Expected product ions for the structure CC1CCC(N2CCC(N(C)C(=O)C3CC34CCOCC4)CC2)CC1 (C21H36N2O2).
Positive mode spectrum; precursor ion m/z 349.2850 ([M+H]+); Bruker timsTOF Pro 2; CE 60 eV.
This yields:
```text
(180.175 49) <C12H22N+>
(124.112 7) <C8H14N+>
(97.101 41) <C7H13+>
(93.070 34) <C7H9+>
(91.054 87) <C7H7+>
(84.081 82) <C5H10N+>
(82.066 6) <C5H8N+>
(81.070 7) <C6H9+>
(79.054 11) <C6H7+>
(77.039 100) <C6H5+>
(69.070 6) <C5H9+>
(67.055 8) <C5H7+>
```
Collision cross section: 190.2
